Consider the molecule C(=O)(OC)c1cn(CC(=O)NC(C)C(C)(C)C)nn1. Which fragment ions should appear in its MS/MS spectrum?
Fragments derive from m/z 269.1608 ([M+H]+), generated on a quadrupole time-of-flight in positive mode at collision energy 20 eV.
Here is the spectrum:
m/z|Int.|ion
83.086|4|C6H11+
85.102|20|C6H13+
97.040|43|
100.113|3|C6H14N+
125.035|93|C5H5N2O2+
130.051|2|
142.124|52|C8H16NO+
157.061|3|
209.129|39|
237.135|100|C11H17N4O2+
255.146|3|C11H19N4O3+
269.161|63|C12H21N4O3+
CCS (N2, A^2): 170.0
